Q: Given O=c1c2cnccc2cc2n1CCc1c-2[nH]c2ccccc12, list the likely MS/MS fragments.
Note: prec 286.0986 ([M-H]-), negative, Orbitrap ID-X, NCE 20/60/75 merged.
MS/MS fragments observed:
FAINT, <5%: 116.0499, 242.0715
MODERATE, 5-30%: 142.0654, 260.0823, 271.0748, 284.0825
INTENSE, >30%: 286.0986
